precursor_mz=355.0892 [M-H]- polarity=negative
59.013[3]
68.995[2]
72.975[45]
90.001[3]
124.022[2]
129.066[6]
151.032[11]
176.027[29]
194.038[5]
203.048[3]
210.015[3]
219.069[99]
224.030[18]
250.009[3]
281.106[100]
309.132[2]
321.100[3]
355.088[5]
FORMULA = C14H20N4O3S2
FRAGMENTS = 210.015 C8H8N3S2-, 176.027 C8H6N3S-, 72.975 C2HOS-
RDBE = 7
SMILES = C(CO)OCCNC(=O)CSc1nc(N)c2c(C)c(C)sc2n1
INSTRUMENT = Orbitrap ID-X
COLLISION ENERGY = NCE 30
